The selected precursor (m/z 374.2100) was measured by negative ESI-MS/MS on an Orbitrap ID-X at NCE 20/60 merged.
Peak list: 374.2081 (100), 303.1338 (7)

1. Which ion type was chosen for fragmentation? [M-H]-
2. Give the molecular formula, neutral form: C21H25N7
3. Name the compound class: Diazinanes / Piperazines
4. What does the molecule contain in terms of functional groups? tertiary amine; benzene ring; piperazine; pyrazole; pyrimidine
5. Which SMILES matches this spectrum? Cc1cc(Nc2cc(N3CCN(C)CC3)nc(C=Cc3ccccc3)n2)n[nH]1
